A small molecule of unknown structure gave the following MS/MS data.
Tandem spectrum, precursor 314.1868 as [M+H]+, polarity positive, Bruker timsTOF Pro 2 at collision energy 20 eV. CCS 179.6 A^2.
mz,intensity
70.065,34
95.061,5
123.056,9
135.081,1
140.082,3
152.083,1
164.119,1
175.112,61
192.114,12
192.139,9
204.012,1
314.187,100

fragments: 192.114 C10H14N3O+; 175.112 C12H15O+; 70.065 C4H8N+
formula: C18H23N3O2
rdbe: 9
smiles: COc1ccc(C2CCCN2C(=O)Cc2cnn(C)c2)cc1C
